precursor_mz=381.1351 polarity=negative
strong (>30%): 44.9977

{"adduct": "[M+HCOO]-", "neutral_mass": "336.1368", "formula": "C14H20N6O2S", "precursor_ion": "C15H21N6O4S-", "rdbe": "8", "name": "N-methyl-N-{[1-(7-methyl-7H-purin-6-yl)azetidin-3-yl]methyl}cyclopropanesulfonamide", "smiles": "CN(CC1CN(c2ncnc3ncn(C)c23)C1)S(=O)(=O)C1CC1", "instrument": "Orbitrap ID-X", "collision_energy": "NCE 60"}
